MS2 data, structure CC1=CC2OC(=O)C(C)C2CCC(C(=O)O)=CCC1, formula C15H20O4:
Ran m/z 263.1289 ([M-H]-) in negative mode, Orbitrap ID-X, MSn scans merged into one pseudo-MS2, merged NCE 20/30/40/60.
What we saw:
> 30 %: 73.0293	219.1383	263.1276
5–30 %: 139.0764	201.1281	245.1172
≤ 5 %: 55.0187
